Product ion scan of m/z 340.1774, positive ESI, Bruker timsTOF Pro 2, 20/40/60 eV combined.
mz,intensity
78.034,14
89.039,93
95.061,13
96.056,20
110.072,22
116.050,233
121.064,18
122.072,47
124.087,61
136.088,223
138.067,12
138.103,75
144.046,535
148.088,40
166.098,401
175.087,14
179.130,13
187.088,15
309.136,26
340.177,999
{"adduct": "[M+H]+", "formula": "C18H21N5O2", "precursor_ion": "C18H22N5O2+", "smiles": "Cc1n[nH]c(C2CCOC2CN(C)C(=O)c2ccc(C)c(C#N)c2)n1"}
